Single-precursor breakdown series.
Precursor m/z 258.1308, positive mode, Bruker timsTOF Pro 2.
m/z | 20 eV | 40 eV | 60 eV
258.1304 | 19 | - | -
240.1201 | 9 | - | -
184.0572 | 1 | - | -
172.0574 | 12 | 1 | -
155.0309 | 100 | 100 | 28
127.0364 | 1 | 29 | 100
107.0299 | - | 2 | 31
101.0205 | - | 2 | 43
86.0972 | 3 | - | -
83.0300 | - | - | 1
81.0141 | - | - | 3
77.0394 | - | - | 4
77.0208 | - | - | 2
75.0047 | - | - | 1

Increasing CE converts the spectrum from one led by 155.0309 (C8H5F2O+) to one led by 127.0364 (C7H5F2+).
{"adduct": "[M+H]+", "fragments": "172.0574 C8H8F2NO+, 155.0309 C8H5F2O+, 127.0364 C7H5F2+", "formula": "C13H17F2NO2", "smiles": "Cc1cc(C(=O)NC(CO)C(C)C)c(F)cc1F"}
